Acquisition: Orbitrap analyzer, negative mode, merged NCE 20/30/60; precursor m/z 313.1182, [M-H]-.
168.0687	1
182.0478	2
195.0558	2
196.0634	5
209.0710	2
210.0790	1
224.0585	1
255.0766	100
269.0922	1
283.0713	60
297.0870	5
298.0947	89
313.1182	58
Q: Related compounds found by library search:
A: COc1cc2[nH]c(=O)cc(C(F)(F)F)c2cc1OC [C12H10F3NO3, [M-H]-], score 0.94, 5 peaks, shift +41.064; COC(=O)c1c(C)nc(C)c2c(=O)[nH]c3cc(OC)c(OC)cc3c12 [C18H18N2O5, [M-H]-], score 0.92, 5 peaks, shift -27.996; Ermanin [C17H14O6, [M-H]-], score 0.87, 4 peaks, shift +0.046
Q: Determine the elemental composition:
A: C17H18N2O4
Q: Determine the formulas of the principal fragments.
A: 298.0947 C16H14N2O4-, 297.0870 C16H13N2O4-, 283.0713 C15H11N2O4-, 255.0766 C14H11N2O3-
Q: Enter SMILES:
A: CCc1c(C(=O)OC)ncc2[nH]c3cc(OC)c(OC)cc3c12
Q: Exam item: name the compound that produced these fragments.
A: DMCM
